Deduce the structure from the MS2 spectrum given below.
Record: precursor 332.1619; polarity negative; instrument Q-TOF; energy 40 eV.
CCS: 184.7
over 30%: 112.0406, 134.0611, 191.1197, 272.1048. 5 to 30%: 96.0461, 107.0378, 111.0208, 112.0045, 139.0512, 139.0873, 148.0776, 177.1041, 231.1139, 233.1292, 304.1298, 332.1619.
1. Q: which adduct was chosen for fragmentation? [M-H]-
2. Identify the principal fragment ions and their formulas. 272.1048 C14H14N3O3-; 191.1197 C11H15N2O-; 177.1041 C10H13N2O-; 134.0611 C8H8NO-; 112.0406 C5H6NO2-
3. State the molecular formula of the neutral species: C17H23N3O4
4. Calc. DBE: 8
5. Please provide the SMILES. COc1ccccc1N1CCN(C(=O)C2CCC(C(=O)O)N2)CC1
6. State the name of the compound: (2S,5R)-5-[4-(2-methoxyphenyl)piperazine-1-carbonyl]pyrrolidine-2-carboxylic acid
